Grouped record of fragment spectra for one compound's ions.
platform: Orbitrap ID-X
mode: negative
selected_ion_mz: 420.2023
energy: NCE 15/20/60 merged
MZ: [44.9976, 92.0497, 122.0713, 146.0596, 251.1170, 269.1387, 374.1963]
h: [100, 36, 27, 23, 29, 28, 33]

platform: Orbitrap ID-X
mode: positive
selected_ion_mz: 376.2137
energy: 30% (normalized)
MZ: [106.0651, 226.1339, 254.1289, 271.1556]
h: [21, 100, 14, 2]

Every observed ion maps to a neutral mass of 375.2041 from 420.2023 as [M+HCOO]-; 375.2064 from 376.2137 as [M+H]+.
formula	C22H25N5O
fragments	from the [M+H]+ precursor, 254.1289 C15H16N3O+; 226.1339 C14H16N3+; 106.0651 C7H8N+
class	Amino acids, peptides, and analogues
smiles	Cc1cc(C)nc(NC(Cc2ccccc2)C(=O)NCCc2ccncc2)n1
